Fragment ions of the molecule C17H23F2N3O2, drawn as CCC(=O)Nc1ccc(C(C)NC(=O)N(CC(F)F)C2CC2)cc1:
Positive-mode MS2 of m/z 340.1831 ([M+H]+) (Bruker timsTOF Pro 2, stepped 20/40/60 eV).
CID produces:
77.0385:3[C6H5+] 94.0651:3[C6H8N+] 103.0543:7[C8H7+] 120.0811:100[C8H10N+] 121.0650:2 122.0782:10[C5H10F2N+] 148.0571:11[C6H8F2NO+] 150.0916:5[C9H12NO+] 176.1074:51[C11H14NO+] 191.0991:9[C8H13F2N2O+]
Ion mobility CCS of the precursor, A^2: 183.1
